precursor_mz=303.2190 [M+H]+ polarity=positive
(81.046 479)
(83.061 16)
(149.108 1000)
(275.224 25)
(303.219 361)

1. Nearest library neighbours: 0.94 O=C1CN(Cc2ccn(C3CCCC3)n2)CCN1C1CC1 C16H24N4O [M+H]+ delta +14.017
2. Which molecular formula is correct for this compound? C17H26N4O
3. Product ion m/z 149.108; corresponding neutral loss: C8H14N2O
4. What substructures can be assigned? lactam, tertiary amine, piperazine, pyrazole
5. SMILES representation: c1(CN2CC(=O)NC3CCCCC32)ccn(C2CCCC2)n1
6. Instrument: Bruker timsTOF Pro 2
7. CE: stepped 20/40/60 eV
8. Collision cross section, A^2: 175.0
